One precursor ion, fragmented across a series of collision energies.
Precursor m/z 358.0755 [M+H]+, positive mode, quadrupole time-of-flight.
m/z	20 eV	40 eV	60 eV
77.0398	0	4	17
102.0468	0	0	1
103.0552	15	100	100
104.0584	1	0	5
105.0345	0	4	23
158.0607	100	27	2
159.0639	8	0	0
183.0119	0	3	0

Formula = C18H15NO5S
Smiles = CS(=O)(=O)c1cccc(C(=O)OCc2ncc(-c3ccccc3)o2)c1
Name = (5-phenyl-1,3-oxazol-2-yl)methyl 3-methanesulfonylbenzoate
